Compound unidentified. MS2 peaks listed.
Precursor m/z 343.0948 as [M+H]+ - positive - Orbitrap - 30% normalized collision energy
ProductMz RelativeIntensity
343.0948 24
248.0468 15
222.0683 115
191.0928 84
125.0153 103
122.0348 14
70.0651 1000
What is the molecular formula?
C17H15ClN4O2
Compound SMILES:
C1CN(C(=O)Cc2ccc(Cl)cc2)CC1Oc1nccnc1C#N
